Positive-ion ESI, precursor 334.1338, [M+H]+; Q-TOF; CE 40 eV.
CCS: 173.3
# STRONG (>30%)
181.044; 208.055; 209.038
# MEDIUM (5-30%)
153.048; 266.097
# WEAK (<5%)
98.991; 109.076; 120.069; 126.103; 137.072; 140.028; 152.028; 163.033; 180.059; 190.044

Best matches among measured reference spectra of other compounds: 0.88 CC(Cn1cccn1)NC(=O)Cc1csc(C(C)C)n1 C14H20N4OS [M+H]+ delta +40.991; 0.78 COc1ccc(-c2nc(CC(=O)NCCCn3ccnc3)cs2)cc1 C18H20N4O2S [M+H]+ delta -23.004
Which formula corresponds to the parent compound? C15H19N5O2S
Ion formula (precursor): C15H20N5O2S+
Tentative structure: C1(=O)CCCN1c1nc(CC(=O)NC(C)Cn2cccn2)cs1
